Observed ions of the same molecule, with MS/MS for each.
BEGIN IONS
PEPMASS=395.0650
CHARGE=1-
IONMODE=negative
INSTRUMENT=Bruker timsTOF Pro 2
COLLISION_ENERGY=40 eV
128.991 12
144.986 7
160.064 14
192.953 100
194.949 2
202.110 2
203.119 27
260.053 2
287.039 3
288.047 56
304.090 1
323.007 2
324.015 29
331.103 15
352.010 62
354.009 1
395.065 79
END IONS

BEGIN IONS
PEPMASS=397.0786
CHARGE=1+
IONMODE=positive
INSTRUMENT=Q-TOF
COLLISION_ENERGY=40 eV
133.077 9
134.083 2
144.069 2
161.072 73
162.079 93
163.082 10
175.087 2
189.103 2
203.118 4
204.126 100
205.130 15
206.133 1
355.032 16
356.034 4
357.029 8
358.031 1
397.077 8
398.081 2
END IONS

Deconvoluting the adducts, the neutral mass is 396.0723 from 395.0650 as [M-H]-, 396.0713 from 397.0786 as [M+H]+.
Which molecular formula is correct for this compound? C18H18ClFN2O3S
Assigned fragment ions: from the [M+H]+ precursor, 355.032 C15H13ClFN2O3S+; 203.118 C12H15N2O+; 162.079 C9H10N2O+
SMILES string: CCCN1C(=O)CCc2cc(NS(=O)(=O)c3ccc(Cl)c(F)c3)ccc21
What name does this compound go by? 4-chloro-3-fluoro-N-(2-oxo-1-propyl-1,2,3,4-tetrahydroquinolin-6-yl)benzene-1-sulfonamide
